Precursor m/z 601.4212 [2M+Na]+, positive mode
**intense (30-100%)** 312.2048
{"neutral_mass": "289.2154", "formula": "C17H27N3O", "instrument": "Bruker timsTOF Pro 2", "collision_energy": "stepped 20/40/60 eV", "ccs": "240.8"}
